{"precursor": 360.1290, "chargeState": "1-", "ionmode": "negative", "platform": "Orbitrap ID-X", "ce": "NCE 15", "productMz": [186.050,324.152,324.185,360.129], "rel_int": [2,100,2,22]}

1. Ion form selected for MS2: [M+Cl]-
2. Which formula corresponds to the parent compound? C16H21F2N3O2
3. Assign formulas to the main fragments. 324.152 C16H20F2N3O2-
4. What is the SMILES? C1CC(F)(F)C(CO)CN1C(=O)Nc1cnc2c(c1)CCCC2
